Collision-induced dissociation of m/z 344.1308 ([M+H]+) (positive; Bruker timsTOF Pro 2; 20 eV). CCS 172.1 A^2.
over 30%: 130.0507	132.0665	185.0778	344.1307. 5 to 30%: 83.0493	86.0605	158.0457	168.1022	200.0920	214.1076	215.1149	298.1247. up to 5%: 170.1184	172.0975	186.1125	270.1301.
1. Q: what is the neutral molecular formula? C16H19F2NO5
2. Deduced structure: O1CCN(C(=O)C(Oc2ccc(F)cc2F)C(C)C)CC1C(=O)O
3. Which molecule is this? 4-[2-(2,4-difluorophenoxy)-3-methylbutanoyl]morpholine-2-carboxylic acid
